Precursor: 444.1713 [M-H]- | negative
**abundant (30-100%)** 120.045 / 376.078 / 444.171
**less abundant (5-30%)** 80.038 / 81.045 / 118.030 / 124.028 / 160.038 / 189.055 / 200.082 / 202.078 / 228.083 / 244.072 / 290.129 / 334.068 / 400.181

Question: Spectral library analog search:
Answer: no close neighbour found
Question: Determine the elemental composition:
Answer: C26H24FN3O3
Question: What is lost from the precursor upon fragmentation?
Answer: CO2 (carbon dioxide) to 400.181
Question: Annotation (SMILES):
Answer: O=C(O)c1cnc(CN(Cc2ccc(F)cc2)Cc2ccc(OCc3ccccc3)cc2)[nH]1
Question: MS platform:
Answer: Orbitrap ID-X
Question: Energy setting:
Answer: NCE 20/30/60 merged
